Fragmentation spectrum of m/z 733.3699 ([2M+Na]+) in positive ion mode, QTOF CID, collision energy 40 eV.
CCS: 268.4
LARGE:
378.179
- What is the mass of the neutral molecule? 355.1896
- Formula: C20H25N3O3
- Unsaturation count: 10
